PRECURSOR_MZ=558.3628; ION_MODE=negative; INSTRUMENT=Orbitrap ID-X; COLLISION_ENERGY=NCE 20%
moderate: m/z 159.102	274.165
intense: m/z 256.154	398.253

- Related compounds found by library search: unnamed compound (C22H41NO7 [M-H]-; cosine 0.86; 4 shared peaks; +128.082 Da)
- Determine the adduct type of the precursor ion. [M-H]-
- How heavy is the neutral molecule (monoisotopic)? 559.3720
- Elemental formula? C29H53NO9
- What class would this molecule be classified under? Amino acids, peptides, and analogues
- Compound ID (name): 3-hydroxy-2-[3-[3-(3-hydroxy-6-methylheptanoyl)oxy-6-methylheptanoyl]oxy-8-methylnonanoyl]amino]propanoic acid
- Structural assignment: C(C)(C)CCCCC(CC(=O)NC(CO)C(=O)O)OC(=O)CC(CCC(C)C)OC(=O)CC(O)CCC(C)C
